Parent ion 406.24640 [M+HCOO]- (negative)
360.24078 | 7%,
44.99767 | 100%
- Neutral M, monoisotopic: 361.2478
- From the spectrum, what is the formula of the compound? C19H31N5O2
- Which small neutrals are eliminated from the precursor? CH2O2 (formic acid from the adduct) to 360.24078
- Functional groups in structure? urea; piperidine
- What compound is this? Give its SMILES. C1C(Cn2ccnn2)CCCN1C(=O)NC1CCOC2(CCCCC2)C1
- Which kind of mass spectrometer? Orbitrap ID-X
- Which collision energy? 20% (normalized)
